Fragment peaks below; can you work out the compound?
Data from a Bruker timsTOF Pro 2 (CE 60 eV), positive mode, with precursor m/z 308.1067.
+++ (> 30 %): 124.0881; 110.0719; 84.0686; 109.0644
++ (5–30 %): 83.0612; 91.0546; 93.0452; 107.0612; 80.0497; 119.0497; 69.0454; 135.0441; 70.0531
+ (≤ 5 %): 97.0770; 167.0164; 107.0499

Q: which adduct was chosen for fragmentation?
[M+H]+
Calculate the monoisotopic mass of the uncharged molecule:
307.0991
Determine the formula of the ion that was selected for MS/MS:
C14H18N3O3S+
Loss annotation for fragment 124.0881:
C8H8O3S
Which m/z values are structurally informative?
91.0546 = benzyl/tropylium
Top-ranked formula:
C14H17N3O3S
Index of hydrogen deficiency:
8
Canonical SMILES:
CCc1nn(C)cc1NS(=O)(=O)c1ccc2c(c1)CCO2
Proposed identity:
N-(3-ethyl-1-methyl-1H-pyrazol-4-yl)-2,3-dihydro-1-benzofuran-5-sulfonamide
